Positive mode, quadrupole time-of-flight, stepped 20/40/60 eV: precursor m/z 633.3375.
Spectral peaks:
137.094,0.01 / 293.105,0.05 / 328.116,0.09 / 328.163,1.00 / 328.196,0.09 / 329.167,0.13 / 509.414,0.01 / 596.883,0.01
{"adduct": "[2M+Na]+", "fragments": "328.163 C16H23N3NaO3+", "formula": "C16H23N3O3", "smiles": "Cn1ncc(C2CC2)c1C(=O)NC1CC(O)C12CCOCC2", "name": "4-cyclopropyl-N-[(1R,3R)-3-hydroxy-7-oxaspiro[3.5]nonan-1-yl]-1-methyl-1H-pyrazole-5-carboxamide"}
